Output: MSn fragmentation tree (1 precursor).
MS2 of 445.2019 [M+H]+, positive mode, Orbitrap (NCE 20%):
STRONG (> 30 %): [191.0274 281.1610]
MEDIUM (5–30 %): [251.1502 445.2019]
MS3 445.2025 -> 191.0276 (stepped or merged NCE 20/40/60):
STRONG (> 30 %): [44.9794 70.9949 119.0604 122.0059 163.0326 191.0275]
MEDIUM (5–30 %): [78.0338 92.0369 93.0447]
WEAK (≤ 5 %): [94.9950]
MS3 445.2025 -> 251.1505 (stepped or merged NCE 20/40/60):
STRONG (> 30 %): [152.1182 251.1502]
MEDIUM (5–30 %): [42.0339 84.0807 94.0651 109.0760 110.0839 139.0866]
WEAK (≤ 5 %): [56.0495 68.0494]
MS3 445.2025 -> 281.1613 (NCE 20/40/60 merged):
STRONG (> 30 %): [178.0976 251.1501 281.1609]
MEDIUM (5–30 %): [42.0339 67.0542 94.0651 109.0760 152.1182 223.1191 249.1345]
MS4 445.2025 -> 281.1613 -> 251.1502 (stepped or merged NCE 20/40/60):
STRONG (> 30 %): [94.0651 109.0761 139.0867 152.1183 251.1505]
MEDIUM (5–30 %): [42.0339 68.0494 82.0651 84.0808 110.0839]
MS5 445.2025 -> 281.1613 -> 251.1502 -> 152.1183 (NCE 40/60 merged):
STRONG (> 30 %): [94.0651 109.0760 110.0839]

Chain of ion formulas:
C21H29N6O3S+ -(C12H22N4O2)-> C9H7N2OS+
C21H29N6O3S+ -(C9H10N2OS)-> C12H19N4O2+
C21H29N6O3S+ -(C8H8N2S)-> C13H21N4O3+ -(CH2O)-> C12H19N4O2+ -(C4H5NO2)-> C8H14N3+
Question: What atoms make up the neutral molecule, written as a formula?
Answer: C21H28N6O3S
Question: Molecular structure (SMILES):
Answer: CCn1c(C2CCN(C(=O)c3sc(-n4cccc4)nc3C)CC2)nn(CCOC)c1=O
